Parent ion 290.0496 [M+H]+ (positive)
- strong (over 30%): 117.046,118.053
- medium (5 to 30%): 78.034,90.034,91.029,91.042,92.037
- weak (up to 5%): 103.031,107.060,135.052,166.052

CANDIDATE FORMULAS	C14H9ClFN3O (+1.7 ppm), C9H14F3NO2S2 (+1.8 ppm), C8H14Cl2FN3O3 (+9.3 ppm); 49 CHNOPSFCl formulas within 10 ppm
FORMULA	C14H9ClFN3O
SMILES	O=C(Nc1cc(Cl)ccc1F)c1ccc2nccn2c1
INSTRUMENT	Bruker timsTOF Pro 2
COLLISION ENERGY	60 eV
CCS	169.7
